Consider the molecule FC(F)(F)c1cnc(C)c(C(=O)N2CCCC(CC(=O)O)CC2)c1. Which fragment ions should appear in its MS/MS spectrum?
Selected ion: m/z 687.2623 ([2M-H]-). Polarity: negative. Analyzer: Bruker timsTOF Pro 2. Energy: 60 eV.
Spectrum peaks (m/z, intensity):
above 30% of base peak: 160.0379 [C7H5F3N-]. 5-30%: 299.1376 [C15H18F3N2O-] 303.1151 [C16H16FN2O3-]. below 5%: 261.1058.
Ion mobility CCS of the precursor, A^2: 246.4
